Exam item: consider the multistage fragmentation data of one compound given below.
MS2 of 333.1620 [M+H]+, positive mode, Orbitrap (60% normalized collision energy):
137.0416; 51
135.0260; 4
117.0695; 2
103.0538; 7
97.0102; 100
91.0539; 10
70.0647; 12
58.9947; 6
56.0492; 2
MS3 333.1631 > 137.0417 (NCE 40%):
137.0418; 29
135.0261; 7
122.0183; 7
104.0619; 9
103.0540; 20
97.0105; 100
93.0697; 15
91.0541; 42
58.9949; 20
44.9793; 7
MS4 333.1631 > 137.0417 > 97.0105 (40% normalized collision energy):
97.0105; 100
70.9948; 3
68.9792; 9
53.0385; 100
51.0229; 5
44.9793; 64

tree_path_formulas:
C18H25N2O2S+ -(C10H16N2O2)-> C8H9S+ -(C3H4)-> C5H5S+
Formula: C18H24N2O2S
Smiles: CC(O)(CNC(=O)NCCCc1ccccc1)Cc1ccsc1
